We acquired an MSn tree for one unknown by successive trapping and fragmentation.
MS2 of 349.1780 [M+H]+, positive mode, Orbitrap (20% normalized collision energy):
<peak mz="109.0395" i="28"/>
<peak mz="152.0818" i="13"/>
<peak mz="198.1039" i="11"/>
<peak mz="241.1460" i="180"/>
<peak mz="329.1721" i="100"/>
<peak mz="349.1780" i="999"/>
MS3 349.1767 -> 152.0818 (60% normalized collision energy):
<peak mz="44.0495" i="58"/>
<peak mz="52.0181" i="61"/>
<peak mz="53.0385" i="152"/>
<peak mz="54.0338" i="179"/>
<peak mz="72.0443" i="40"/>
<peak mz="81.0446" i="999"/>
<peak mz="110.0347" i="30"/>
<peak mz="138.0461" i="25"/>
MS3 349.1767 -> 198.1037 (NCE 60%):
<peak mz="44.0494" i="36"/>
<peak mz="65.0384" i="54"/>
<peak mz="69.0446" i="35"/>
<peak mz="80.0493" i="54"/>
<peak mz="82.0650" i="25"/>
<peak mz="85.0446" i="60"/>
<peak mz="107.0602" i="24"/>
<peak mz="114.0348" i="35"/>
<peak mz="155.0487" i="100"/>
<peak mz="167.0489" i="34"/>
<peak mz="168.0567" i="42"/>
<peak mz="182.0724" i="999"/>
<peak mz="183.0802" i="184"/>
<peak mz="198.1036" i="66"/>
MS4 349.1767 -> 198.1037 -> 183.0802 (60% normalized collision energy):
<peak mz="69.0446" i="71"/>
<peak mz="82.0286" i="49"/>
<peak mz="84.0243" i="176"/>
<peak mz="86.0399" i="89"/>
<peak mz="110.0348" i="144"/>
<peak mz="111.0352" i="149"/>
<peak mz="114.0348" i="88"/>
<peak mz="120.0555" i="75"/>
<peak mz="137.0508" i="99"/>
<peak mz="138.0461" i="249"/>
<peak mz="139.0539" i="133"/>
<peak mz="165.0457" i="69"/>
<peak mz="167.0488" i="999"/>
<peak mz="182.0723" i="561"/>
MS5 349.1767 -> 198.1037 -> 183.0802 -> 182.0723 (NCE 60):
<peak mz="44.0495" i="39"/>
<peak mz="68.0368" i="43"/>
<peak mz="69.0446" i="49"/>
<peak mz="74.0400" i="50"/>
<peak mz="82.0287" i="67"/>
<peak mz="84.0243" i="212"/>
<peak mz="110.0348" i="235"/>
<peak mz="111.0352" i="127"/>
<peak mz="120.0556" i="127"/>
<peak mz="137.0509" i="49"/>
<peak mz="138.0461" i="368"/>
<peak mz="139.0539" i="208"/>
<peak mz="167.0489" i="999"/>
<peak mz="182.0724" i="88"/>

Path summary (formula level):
C16H22FN6O2+ -(C9H12FN3O)-> C7H10N3O+
C16H22FN6O2+ -(C7H9N3O)-> C9H13FN3O+ -(CH3)-> C8H10FN3O+ -(H)-> C8H9FN3O+
1. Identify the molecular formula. C16H21FN6O2
2. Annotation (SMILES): CC(C)c1nc(N2CCN(C(=O)Cn3cccn3)CC2)[nH]c(=O)c1F
